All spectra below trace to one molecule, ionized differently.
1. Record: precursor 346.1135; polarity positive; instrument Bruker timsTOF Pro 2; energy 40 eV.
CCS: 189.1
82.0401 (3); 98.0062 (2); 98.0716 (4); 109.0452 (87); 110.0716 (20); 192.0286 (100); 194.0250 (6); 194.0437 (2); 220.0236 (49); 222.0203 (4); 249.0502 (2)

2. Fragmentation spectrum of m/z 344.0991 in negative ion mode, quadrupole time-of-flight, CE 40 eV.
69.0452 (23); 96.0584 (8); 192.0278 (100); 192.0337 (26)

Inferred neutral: 345.1062 from 346.1135 as [M+H]+; 345.1064 from 344.0991 as [M-H]-
{"formula": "C16H16FN5OS", "fragments": "from the [M-H]- precursor, 192.0278 C10H7FNS-", "smiles": "CCn1cnnc1CNC(=O)c1cnc(Cc2ccc(F)cc2)s1"}
